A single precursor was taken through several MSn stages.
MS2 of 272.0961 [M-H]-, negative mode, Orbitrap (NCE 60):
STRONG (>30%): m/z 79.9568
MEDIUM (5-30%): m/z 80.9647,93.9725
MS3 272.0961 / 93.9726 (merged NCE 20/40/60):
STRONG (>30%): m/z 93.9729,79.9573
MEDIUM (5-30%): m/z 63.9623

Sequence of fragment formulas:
C12H18NO4S-, minus C11H16NO gives CH2O3S-
Question: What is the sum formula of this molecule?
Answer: C12H19NO4S
Question: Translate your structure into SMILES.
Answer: CCN(CCCS(=O)(=O)O)c1cccc(OC)c1
